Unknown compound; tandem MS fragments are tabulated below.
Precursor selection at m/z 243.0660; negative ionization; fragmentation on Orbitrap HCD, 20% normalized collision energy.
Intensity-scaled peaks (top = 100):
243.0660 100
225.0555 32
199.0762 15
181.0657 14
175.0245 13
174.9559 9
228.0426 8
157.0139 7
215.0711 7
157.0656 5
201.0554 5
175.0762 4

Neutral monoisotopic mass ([M-H]-): 243.0660 + 1.0073 = 244.0733 Da
Neutral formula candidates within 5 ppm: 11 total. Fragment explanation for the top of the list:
C12H14F2OS -0.3 ppm, 48%
C14H12O4 -1.2 ppm, 76%
C6H14ClFN4O3 -2.3 ppm, 71%
C8H13N4O3P +3.1 ppm, 4%
C9H15F3O2S -5.0 ppm, 6%
best_formula=C14H12O4 ppm_error=-1.2 rdbe=9
With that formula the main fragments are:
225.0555 C14H9O3-, loss of water (H2O)
215.0711 C13H11O3-, loss of carbon monoxide (CO)
199.0762 C13H11O2-, loss of CO2
181.0657 C13H9O-, loss of CH2O3
Spectrum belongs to Gnetol (C14H12O4); structure given as Oc1cc(O)cc(C=Cc2c(O)cccc2O)c1.
Isomeric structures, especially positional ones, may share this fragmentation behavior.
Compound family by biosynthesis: Shikimates and Phenylpropanoids > Stilbenoids > Monomeric stilbenes
